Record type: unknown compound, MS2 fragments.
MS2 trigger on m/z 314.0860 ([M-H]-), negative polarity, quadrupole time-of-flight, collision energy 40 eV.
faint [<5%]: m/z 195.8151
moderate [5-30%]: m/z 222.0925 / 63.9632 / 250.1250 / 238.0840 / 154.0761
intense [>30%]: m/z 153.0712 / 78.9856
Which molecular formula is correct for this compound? C17H17NO3S
Structural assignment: O=C(NC1CCS(=O)(=O)C1)c1ccc(-c2ccccc2)cc1
